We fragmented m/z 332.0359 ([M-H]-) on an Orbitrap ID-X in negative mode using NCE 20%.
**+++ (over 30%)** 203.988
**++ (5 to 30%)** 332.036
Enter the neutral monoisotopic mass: 333.0438
Write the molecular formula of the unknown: C13H16ClNO5S
Q: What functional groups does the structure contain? carboxylic acid; sulfonamide; benzene ring; aryl chloride
Assigned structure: Cc1ccc(Cl)c(S(=O)(=O)NC2(CC(=O)O)CCOC2)c1
